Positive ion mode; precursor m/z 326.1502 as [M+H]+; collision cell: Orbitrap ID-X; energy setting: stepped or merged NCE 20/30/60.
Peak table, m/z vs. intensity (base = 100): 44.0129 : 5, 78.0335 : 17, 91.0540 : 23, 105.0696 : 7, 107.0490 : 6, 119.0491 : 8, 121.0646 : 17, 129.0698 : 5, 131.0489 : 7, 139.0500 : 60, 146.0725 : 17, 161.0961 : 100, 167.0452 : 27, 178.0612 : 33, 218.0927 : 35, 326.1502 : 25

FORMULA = C18H19N3O3
SMILES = COc1ccc(C2CCN(C(=O)c3ccc(C(N)=O)cn3)C2)cc1
